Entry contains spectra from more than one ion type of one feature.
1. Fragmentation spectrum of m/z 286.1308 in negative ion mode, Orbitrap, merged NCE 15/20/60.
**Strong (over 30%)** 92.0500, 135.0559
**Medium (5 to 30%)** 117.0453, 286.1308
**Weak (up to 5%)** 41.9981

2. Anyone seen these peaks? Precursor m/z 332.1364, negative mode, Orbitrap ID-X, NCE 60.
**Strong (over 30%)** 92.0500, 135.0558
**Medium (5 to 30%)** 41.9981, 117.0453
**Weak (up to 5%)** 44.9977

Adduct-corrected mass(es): 287.1381 from 286.1308 as [M-H]-, 287.1382 from 332.1364 as [M+HCOO]-.
Formula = C14H17N5O2
Fragments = from the [M-H]- precursor, 135.0559 C7H7N2O-; 117.0453 C7H5N2-; 92.0500 C6H6N-; 41.9981 CNO-
Smiles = c1(NC(=O)NCc2cc(C)nn2C)ccc(C(N)=O)cc1
